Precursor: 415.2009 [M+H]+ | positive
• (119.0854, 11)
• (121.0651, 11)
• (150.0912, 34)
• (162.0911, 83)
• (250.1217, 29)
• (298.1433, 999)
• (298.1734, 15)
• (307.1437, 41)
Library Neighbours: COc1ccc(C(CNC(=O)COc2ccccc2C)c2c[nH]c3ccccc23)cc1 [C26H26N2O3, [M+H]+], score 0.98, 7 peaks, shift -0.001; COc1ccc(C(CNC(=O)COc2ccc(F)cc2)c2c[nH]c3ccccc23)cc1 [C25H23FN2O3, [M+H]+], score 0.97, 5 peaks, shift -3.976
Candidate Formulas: C13H28ClF5N6O (+0.7 ppm), C26H26N2O3 (-1.7 ppm), C19H31FN4OS2 (+3.1 ppm); 58 CHNOPSFCl formulas within 5 ppm
Formula: C26H26N2O3
Fragments: 307.1437 C19H19N2O2+, 298.1433 C18H20NO3+, 162.0911 C10H12NO+, 150.0912 C9H12NO+
Smiles: O(C)c1ccc(C(CNC(=O)COc2cccc(C)c2)c2c[nH]c3ccccc23)cc1
Instrument: Orbitrap ID-X
Collision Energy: 15% (normalized)
